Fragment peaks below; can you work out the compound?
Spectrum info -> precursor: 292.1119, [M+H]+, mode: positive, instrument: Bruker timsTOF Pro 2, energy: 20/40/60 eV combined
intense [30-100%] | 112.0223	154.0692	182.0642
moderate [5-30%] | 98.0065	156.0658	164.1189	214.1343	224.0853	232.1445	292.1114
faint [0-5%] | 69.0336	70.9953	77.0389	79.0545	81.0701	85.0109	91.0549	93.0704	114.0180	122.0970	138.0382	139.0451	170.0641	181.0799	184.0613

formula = C14H17N3O2S
smiles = CC1CCc2c(sc(=O)n2Cc2noc(C3CC3)n2)C1
